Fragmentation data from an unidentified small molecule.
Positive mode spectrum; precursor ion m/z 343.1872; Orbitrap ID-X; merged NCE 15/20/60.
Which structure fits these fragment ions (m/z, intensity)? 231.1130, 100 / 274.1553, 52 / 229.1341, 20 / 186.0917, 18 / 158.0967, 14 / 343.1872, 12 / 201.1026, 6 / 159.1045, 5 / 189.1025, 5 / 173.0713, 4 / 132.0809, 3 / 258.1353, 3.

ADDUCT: [M+H]+
FORMULA: C17H22N6O2
SMILES: NC(=O)C1CCCN(c2ccc(C(=O)NCCn3cncn3)cc2)C1
